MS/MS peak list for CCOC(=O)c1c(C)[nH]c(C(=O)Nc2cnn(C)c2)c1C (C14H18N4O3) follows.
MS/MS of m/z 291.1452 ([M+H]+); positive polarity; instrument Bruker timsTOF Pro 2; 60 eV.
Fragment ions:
big peaks: 71.0609; 79.0184; 81.0452 [C4H5N2+]; 92.0499 [C6H6N+]; 94.0657 [C6H8N+]; 98.0718 [C4H8N3+]; 120.0453 [C7H6NO+]; 124.0513 [C5H6N3O+]; 148.0399 [C8H6NO2+]; 166.0499 [C8H8NO3+]
mid-size peaks: 65.0391; 67.0546; 69.0453 [C3H5N2+]; 77.0388 [C6H5+]; 80.0499; 81.0576; 82.0528 [C4H6N2+]; 82.0659; 83.0486; 122.0602 [C7H8NO+]
